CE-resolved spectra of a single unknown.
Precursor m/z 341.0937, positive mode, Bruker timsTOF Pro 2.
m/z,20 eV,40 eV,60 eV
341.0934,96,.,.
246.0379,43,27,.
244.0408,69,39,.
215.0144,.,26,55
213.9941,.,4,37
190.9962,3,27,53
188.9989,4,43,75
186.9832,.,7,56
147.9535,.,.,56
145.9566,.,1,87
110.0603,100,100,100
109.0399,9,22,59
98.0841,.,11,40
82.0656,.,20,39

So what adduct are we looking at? [M+H]+
Which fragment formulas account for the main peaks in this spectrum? 244.0408 C10H12Cl2N3+; 215.0144 C9H9Cl2N2+; 213.9941 C8H6Cl2N3+; 188.9989 C7H7Cl2N2+; 186.9832 C7H5Cl2N2+; 145.9566 C5H2Cl2N+; 110.0603 C6H8NO+; 109.0399 C5H5N2O+
What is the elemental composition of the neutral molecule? C15H18Cl2N4O
Canonical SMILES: Cc1nc(CN2CCN(c3ncc(Cl)cc3Cl)CC2)oc1C
